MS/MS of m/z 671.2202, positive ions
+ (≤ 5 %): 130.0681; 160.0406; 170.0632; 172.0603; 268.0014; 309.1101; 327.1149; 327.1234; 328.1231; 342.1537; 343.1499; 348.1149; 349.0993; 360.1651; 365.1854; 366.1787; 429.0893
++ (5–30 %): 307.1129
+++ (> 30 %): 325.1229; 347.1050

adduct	[2M+Na]+
formula	C15H20N2O4S
smiles	CC1CN(C(=O)NCc2cccc(C(=O)O)c2)CCS(=O)C1
instrument	Bruker timsTOF Pro 2
collision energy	stepped 20/40/60 eV
ccs	237.5
